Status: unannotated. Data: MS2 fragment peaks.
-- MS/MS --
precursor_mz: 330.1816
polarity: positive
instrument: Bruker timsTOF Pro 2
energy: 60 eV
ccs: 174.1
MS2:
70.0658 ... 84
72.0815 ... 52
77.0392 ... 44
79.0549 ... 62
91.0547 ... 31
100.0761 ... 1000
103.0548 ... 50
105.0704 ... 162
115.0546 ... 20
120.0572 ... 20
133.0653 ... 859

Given [M+H]+, one obtains M = 330.1816 - 1.0073 = 329.1743 Da.
Of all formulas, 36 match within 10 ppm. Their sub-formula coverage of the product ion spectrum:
C11H23N9OS -0.9 ppm, 100%
C18H23N3O3 +1.2 ppm, 100%
C12H24N7O2P +4.3 ppm, 100%
C14H19N9O +9.3 ppm, 100%
Fragment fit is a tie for C18H23N3O3 and C14H19N9O. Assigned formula C18H23N3O3 (+1.2 ppm, RDBE 9).
Fragment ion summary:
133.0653 C9H9O+, loss of C9H15N3O2
105.0704 C8H9+, loss of C10H15N3O3
100.0761 C5H10NO+, loss of C13H14N2O2; methylene-morpholinium
79.0549 C6H7+, loss of C12H17N3O3
70.0658 C4H8N+, loss of C14H16N2O3
Possible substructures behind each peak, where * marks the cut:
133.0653 *Cc1ccc2c(c1)CCO2
100.0761 *CN1CCOCC1*
Candidate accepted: Cc1noc(C2COCCN2CCCc2ccc3c(c2)CCO3)n1, C18H23N3O3.
